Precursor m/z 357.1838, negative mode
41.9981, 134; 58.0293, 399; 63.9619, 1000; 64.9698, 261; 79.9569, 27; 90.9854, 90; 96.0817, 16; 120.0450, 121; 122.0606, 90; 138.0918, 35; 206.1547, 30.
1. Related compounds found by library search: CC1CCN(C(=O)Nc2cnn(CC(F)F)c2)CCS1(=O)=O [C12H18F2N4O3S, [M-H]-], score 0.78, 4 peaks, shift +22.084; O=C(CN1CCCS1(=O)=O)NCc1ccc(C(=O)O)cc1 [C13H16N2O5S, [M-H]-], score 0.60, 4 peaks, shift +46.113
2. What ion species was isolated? [M-H]-
3. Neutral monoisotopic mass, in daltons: 358.1926
4. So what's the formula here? C17H30N2O4S
5. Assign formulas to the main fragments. 138.0918 C8H12NO-; 122.0606 C7H8NO-; 120.0450 C7H6NO-; 90.9854 C2H3O2S-; 64.9698 HO2S-; 63.9619 O2S-; 58.0293 C2H4NO-; 41.9981 CNO-
6. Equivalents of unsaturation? 4
7. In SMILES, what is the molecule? CC(=O)N1CC2(C1)C(C(=O)NC(C)(C)CC(C)(C)C)CCS2(=O)=O
8. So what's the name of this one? 2-acetyl-5,5-dioxo-N-(2,4,4-trimethylpentan-2-yl)-5lambda6-thia-2-azaspiro[3.4]octane-8-carboxamide
9. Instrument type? Orbitrap ID-X
10. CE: NCE 60%
